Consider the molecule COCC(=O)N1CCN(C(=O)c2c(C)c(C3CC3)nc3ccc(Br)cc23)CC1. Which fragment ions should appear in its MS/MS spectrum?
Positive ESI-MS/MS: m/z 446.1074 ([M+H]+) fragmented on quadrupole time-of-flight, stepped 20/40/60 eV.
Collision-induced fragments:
130.0868:3[C6H12NO2+] 141.0580:4 167.0733:3 168.0810:4 180.0818:20[C13H10N+] 181.0892:32[C13H11N+] 183.1047:3[C13H13N+] 244.9840:8 245.9910:6[C12H9BrN+] 260.0065:13[C13H11BrN+] 261.0153:9 262.0228:17[C13H13BrN+] 288.0027:13[C14H11BrNO+] 446.1082:100[C21H25BrN3O3+]
CCS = 202.1
